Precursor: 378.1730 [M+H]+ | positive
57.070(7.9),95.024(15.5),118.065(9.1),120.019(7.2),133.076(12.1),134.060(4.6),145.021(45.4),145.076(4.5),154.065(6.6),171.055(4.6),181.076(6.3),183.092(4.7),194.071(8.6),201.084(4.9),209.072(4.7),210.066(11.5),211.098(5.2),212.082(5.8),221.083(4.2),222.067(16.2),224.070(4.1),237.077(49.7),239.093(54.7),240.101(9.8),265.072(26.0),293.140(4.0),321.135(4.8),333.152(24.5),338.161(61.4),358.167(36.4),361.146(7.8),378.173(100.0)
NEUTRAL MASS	377.1663
FORMULA	C18H21F2N5O2
SMILES	CC(C)Cn1ncc(C(=O)Nc2ccc3c(c2)CCN3C(N)=O)c1C(F)F
INSTRUMENT	Orbitrap ID-X
COLLISION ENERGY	NCE 15/20/60 merged
